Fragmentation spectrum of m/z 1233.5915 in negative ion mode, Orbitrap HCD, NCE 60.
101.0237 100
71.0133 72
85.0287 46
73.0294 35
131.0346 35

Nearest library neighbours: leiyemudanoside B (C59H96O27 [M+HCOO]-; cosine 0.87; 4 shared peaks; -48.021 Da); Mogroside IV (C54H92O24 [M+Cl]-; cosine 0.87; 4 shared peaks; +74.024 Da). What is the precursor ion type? [M+HCOO]-. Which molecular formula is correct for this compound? C58H92O25. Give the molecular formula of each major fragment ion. 131.0346 C5H7O4-, 73.0294 C3H5O2-, 71.0133 C3H3O2-. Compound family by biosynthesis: Terpenoids / Triterpenoids / Oleanane triterpenoids. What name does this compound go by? ciwujianoside B. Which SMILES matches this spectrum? C=C1CCC2(C(=O)OC3OC(COC4OC(CO)C(OC5OC(C)C(O)C(O)C5O)C(O)C4O)C(O)C(O)C3O)CCC3(C)C(=CCC4C5(C)CCC(OC6OCC(O)C(O)C6OC6OC(C)C(O)C(O)C6O)C(C)(C)C5CCC43C)C2C1. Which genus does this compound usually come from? Eleutherococcus.
